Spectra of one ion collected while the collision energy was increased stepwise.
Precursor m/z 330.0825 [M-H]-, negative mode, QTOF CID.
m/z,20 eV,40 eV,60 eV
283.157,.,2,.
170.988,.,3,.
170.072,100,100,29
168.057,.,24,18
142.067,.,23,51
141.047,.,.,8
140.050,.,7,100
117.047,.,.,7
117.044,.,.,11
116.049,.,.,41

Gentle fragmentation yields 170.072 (C10H8N3-) as the main ion, while stronger fragmentation makes 140.050 (C10H6N-) the main ion.
Which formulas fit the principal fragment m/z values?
170.072 C10H8N3-; 168.057 C10H6N3-; 140.050 C10H6N-
Assigned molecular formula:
C15H14FN5OS
Connectivity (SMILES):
O=C(NCc1nccs1)Nc1ccnn1Cc1ccccc1F
